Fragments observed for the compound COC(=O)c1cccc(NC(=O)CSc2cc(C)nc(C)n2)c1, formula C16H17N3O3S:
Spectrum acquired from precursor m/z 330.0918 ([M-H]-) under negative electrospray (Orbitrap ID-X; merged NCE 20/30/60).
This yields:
330.091 228 C16H16N3O3S-
256.108 999
207.011 144 C10H7O3S-
200.083 21
197.095 156
179.027 24 C8H7N2OS-
167.016 116
153.048 265 C7H9N2S-
152.041 21 C7H8N2S-
139.033 620 C6H7N2S-
138.025 86 C6H6N2S-
123.056 68
122.072 37
122.024 21
105.045 29 C6H5N2-
